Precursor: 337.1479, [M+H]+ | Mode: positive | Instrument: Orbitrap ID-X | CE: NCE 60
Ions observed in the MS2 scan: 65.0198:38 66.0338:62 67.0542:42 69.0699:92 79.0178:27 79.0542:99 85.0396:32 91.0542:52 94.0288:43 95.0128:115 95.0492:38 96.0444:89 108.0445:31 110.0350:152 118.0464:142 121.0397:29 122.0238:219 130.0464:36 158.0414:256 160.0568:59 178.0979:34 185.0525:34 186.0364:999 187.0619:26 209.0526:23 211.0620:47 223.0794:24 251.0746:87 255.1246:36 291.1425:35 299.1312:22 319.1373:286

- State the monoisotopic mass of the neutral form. 336.1398
- Which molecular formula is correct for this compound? C16H18F2N4O2
- Peak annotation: 319.1373 C16H17F2N4O+, 251.0746 C11H9F2N4O+, 186.0364 C8H6F2NO2+, 158.0414 C7H6F2NO+, 122.0238 C6H4NO2+, 110.0350 C4H4N3O+, 96.0444 C5H6NO+, 69.0699 C5H9+
- Inferred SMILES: O=C(Nc1cc(C2CCCC2)[nH]n1)c1ccc(OCC(F)F)nc1
